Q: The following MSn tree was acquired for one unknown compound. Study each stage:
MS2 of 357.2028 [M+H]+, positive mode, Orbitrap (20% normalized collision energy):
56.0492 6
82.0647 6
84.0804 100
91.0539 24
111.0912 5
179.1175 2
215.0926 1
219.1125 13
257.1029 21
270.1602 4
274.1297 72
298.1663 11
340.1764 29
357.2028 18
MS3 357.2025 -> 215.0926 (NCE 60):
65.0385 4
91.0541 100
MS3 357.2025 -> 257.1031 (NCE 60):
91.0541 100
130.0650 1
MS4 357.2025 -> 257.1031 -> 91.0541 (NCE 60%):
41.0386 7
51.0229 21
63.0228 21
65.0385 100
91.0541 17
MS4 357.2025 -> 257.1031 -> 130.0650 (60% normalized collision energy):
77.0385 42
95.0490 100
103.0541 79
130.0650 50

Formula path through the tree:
C18H25N6O2+ -(C7H14N2O)-> C11H11N4O+
C18H25N6O2+ -(C5H12N2)-> C13H13N4O2+ -(C6H6N4O2)-> C7H7+
C18H25N6O2+ -(C5H12N2)-> C13H13N4O2+ -(C4H5N3O2)-> C9H8N+
FORMULA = C18H24N6O2
SMILES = NC(=O)CCN(Cc1ccccc1)C(=O)c1cn(C2CCNCC2)nn1
